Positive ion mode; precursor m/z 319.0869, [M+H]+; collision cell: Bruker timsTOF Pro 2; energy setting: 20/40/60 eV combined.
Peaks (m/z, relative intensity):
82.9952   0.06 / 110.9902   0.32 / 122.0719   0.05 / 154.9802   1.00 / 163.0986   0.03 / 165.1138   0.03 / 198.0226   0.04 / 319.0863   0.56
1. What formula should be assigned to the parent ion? C14H15N4O3S+
2. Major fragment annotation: 198.0226 C8H8NO3S+; 154.9802 C6H3O3S+; 122.0719 C6H8N3+; 110.9902 C5H3OS+; 82.9952 C4H3S+
3. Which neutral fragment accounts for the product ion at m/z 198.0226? C6H7N3
4. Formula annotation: C14H14N4O3S
5. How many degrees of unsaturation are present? 10
6. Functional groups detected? carboxylic acid, amide, aniline nitrogen, piperazine, thiophene, pyrimidine
7. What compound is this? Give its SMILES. O=C(O)c1ccc(C(=O)N2CCN(c3ncccn3)CC2)s1
